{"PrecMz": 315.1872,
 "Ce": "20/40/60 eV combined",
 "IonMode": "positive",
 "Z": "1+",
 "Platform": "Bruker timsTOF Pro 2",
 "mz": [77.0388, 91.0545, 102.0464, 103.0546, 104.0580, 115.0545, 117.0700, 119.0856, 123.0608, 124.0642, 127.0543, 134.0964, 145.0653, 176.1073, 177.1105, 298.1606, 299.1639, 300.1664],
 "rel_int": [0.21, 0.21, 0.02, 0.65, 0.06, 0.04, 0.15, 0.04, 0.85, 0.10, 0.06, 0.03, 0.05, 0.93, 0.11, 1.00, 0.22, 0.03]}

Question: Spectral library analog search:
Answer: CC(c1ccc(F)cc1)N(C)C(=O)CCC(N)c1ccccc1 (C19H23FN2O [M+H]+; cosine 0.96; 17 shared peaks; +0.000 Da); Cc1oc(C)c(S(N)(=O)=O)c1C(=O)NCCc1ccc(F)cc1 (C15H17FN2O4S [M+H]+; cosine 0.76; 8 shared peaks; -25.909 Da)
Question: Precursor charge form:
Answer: [M+H]+
Question: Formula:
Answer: C19H23FN2O
Question: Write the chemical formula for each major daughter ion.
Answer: 298.1606 C19H21FNO+; 176.1073 C11H14NO+; 127.0543 C10H7+; 123.0608 C8H8F+; 117.0700 C9H9+; 103.0546 C8H7+; 91.0545 C7H7+; 77.0388 C6H5+
Question: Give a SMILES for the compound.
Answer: c1(F)ccccc1C(C)N(C)C(=O)CCC(N)c1ccccc1
